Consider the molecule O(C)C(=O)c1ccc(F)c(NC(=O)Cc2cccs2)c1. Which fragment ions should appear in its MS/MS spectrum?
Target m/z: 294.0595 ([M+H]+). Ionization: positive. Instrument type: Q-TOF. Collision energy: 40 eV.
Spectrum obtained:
Major (> 30 %) at m/z 97.0109 [C5H5S+]; 99.0268 [C5H7S+]; 138.0353 [C7H5FNO+]; 164.0151 [C8H3FNO2+]; 168.0460 [C8H7FNO2+].
Moderate (5–30 %) at m/z 65.0382; 110.0406 [C6H5FN+]; 120.0450 [C7H6NO+]; 136.0200 [C7H3FNO+]; 172.0562; 201.0584; 262.0334 [C13H9FNO2S+].
